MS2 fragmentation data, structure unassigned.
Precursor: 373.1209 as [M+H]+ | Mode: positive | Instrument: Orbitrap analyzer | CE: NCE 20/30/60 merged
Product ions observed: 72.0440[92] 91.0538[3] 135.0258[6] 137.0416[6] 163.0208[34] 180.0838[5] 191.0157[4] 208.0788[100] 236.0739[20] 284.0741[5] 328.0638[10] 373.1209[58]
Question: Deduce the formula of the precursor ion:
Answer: C19H21N2O4S+
Question: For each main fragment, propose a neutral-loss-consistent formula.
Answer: 328.0638 C17H14NO4S+; 236.0739 C12H14NO2S+; 208.0788 C11H14NOS+; 180.0838 C10H14NS+; 163.0208 C9H7OS+; 137.0416 C8H9S+; 135.0258 C8H7S+; 72.0440 C3H6NO+
Question: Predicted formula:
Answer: C19H20N2O4S
Question: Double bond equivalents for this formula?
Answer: 11
Question: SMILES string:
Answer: CN(C)C(=O)c1cc2c(s1)CCC(C(=O)Nc1ccc3c(c1)OCO3)C2
Question: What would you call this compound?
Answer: N5-(2H-1,3-BENZODIOXOL-5-YL)-N2,N2-DIMETHYL-4,5,6,7-TETRAHYDRO-1-BENZOTHIOPHENE-2,5-DICARBOXAMIDE
